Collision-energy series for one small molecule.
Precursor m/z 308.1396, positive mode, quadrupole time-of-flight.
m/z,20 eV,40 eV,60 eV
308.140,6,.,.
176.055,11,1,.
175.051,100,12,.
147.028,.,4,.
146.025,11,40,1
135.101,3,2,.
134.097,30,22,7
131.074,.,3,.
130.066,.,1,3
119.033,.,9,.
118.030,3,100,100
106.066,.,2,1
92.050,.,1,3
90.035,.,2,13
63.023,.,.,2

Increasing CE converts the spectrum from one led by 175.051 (C9H7N2O2+) to one led by 118.030 (C7H4NO+).
1. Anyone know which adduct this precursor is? [M+H]+
2. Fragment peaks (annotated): 175.051 C9H7N2O2+; 146.025 C8H4NO2+; 134.097 C9H12N+; 118.030 C7H4NO+; 90.035 C6H4N+
3. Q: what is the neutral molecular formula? C18H17N3O2
4. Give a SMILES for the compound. n1ccc2occc2c1C(=O)N1CC(C)(C)C1c1cccnc1
